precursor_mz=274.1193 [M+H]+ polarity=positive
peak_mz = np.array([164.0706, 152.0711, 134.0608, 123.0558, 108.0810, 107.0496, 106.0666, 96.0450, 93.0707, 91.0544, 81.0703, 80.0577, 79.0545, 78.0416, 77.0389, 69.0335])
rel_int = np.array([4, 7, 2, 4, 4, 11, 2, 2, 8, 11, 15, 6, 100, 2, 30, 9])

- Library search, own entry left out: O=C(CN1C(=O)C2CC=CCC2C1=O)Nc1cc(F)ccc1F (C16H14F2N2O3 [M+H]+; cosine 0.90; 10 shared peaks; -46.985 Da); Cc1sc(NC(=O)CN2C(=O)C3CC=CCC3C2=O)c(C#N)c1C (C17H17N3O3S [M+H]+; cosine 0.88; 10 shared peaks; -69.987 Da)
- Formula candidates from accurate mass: C7H21ClN5O2P (-0.4 ppm), C8H21Cl2N5O (-1.1 ppm), C11H16FN3O4 (-1.7 ppm), C14H15N3O3 (+2.5 ppm), C12H20NO4P (-3.6 ppm); 25 CHNOPSFCl formulas within 10 ppm
- State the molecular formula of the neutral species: C14H15N3O3
- PRECURSOR_FORMULA: C14H16N3O3+
- Determine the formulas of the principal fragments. 152.0711 C8H10NO2+; 107.0496 C7H7O+; 93.0707 C7H9+; 91.0544 C7H7+; 81.0703 C6H9+; 79.0545 C6H7+; 77.0389 C6H5+; 69.0335 C4H5O+
- Write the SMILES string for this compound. O=C1C2CC=CCC2C(=O)N1Cc1noc(C2CC2)n1
- Instrument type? Bruker timsTOF Pro 2
- Which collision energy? 40 eV
- Collision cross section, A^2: 161.2
